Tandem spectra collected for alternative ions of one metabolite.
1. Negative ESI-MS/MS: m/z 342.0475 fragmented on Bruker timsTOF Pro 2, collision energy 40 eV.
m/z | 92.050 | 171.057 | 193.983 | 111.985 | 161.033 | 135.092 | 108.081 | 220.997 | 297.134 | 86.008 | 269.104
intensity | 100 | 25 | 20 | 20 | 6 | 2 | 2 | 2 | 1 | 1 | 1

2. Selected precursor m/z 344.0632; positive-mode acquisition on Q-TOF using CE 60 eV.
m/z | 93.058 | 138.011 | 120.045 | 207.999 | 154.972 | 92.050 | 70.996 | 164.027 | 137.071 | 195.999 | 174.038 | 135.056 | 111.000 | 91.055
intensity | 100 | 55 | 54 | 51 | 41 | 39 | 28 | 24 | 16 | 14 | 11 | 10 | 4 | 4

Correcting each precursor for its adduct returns 343.0548 from 342.0475 as [M-H]-, 343.0559 from 344.0632 as [M+H]+.
Formula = C17H14ClN3OS
Fragments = from the [M-H]- precursor, 193.983 C9H5ClNS-, 92.050 C6H6N-
Smiles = N(Cc1cnc(-c2ccc(Cl)cc2)s1)C(=O)Cc1cccnc1
